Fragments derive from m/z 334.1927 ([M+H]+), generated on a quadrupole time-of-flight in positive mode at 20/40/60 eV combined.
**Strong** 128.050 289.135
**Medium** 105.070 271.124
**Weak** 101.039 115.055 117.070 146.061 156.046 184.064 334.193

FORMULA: C21H23N3O
SMILES: Cc1ccc(C(CNC(=O)c2nccc3ccccc23)N(C)C)cc1
